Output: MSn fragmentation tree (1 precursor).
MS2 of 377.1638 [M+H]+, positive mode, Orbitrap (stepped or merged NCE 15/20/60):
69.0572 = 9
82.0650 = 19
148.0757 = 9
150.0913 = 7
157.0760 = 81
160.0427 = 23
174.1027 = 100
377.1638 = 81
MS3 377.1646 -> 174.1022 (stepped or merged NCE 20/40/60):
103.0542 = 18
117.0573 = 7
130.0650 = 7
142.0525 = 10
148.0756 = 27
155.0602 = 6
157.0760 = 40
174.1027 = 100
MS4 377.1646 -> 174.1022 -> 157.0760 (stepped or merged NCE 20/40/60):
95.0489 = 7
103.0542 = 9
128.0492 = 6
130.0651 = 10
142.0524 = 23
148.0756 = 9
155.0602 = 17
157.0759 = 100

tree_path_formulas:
C18H25N4O3S+ -(C8H13NO3S)-> C10H12N3+ -(H3N)-> C10H9N2+
Top-ranked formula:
C18H24N4O3S
Suggested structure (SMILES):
CS(=O)(=O)N1CCC(Cc2nc(-c3nccc4c3CCCC4)no2)CC1
